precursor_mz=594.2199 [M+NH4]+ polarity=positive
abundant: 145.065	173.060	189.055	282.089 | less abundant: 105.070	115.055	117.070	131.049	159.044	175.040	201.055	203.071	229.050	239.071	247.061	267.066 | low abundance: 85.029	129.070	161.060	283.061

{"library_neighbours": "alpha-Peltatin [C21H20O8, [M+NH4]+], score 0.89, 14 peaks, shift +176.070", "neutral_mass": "576.1843", "formula": "C28H32O13", "rdbe": "13", "np_class": "Shikimates and Phenylpropanoids > Lignans > Arylnaphthalene and aryltetralin lignans", "smiles": "C12COC(=O)C1C(c1cc(OC)c(OC)c(OC)c1)c1cc3c(c(OC4OC(CO)C(O)C(O)C4O)c1C2)OCO3", "name": "(-)-beta-Peltatin-5-o-beta-D-glucopyranoside", "reported_from": "Podophyllum peltatum", "instrument": "Orbitrap ID-X", "collision_energy": "60% (normalized)"}
